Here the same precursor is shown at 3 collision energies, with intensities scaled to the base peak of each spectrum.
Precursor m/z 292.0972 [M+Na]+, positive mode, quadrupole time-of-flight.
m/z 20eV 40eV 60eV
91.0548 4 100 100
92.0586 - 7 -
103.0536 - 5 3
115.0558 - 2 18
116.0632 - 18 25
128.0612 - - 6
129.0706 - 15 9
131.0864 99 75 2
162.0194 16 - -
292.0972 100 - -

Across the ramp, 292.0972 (C13H19NNaO3S+) is the base peak at the low end and 91.0548 (C7H7+) at the high end.
Deduce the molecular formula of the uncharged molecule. C13H19NO3S. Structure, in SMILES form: COCCS(=O)(=O)NC(c1ccccc1)C1CC1.
